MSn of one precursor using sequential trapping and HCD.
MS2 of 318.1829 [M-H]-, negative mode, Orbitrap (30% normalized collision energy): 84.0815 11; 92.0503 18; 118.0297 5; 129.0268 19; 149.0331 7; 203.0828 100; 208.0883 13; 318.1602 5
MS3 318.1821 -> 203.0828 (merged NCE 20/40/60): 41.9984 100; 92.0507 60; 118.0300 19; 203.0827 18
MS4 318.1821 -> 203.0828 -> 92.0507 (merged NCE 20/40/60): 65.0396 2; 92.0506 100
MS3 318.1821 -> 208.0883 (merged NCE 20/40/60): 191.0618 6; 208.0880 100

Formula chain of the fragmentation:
C17H24N3O3- -(C6H13NO)-> C11H11N2O2- -(C5H5NO2)-> C6H6N-
C17H24N3O3- -(C4H14O3)-> C13H10N3-
Formula: C17H25N3O3
Smiles: N1(C(=O)Nc2cccc(C(=O)NCCC)c2)CCOCC(C)C1
